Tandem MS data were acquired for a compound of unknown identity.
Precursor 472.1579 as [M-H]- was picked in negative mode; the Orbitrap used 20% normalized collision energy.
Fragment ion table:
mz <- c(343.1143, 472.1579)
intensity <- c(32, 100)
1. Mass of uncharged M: 473.1659
2. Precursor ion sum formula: C20H22N7O7-
3. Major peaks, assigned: 343.1143 C15H15N6O4-
4. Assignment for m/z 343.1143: C15H15N6O4-
5. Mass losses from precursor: C5H7NO3 (pyroglutamic acid) to 343.1143
6. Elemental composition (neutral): C20H23N7O7
7. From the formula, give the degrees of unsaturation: 13
8. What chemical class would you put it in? Pterins and derivatives
9. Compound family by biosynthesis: Alkaloids > Pseudoalkaloids > pteridine alkaloids
10. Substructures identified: carboxylic acid, amide, aniline nitrogen, benzene ring, pyrimidine
11. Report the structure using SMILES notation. Nc1nc(=O)c2c([nH]1)NCC(CNc1ccc(C(=O)NC(CCC(=O)O)C(=O)O)cc1)N2C=O
12. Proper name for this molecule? Calcium levofolinate
